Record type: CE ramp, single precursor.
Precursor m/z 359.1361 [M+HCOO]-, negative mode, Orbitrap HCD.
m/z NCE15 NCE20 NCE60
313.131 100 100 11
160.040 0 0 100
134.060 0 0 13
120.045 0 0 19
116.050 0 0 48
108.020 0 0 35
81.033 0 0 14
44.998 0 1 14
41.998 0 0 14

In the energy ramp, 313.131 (C16H17N4O3-) starts as the base peak and 160.040 (C9H6NO2-) ends as it.
{"formula": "C16H18N4O3", "smiles": "O=C(CNC(=O)c1ccccc1)Nc1cnn(C2CCOC2)c1"}
